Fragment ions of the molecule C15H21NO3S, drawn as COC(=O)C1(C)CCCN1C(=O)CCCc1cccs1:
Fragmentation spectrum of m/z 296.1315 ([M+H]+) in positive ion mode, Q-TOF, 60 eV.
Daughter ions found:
77.039,0.02; 82.066,0.06; 84.081,1.00; 91.055,0.17; 97.011,0.98; 111.027,0.07; 125.042,0.03; 134.019,0.02; 135.027,0.07
Ion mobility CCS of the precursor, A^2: 163.2
